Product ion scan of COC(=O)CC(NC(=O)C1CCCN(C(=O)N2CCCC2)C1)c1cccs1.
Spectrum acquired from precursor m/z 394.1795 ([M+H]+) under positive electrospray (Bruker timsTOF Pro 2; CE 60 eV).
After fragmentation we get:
**> 30 %** 127.0218
**5–30 %** 98.0606,84.0812,137.0066
**≤ 5 %** 97.0109,112.0762,110.9905,109.0113,127.0875,99.0267
